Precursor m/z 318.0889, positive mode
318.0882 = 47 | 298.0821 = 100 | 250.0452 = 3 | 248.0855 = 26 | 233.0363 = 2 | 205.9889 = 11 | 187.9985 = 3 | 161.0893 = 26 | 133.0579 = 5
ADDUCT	[M+H]+
FORMULA	C13H14F3N3OS
FRAGMENTS	298.0821 C13H14F2N3OS+, 248.0855 C12H14N3OS+, 205.9889 C7H3F3NOS+
SMILES	CCN(CC(C)C#N)C(=O)c1cccnc1SC(F)(F)F
INSTRUMENT	Bruker timsTOF Pro 2
COLLISION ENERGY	20 eV
CCS	163.7
